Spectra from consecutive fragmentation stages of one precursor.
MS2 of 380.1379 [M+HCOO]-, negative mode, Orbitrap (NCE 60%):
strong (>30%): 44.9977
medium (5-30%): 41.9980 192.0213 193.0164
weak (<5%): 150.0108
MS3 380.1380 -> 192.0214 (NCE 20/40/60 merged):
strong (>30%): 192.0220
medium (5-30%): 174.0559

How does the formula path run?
C18H23ClN3O4- -(C8H16N2O3)-> C10H7ClNO-
1. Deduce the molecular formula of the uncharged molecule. C17H22ClN3O2
2. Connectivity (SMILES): CC1CCCN(C(=O)NC2CC(=O)N(c3ccc(Cl)cc3)C2)C1
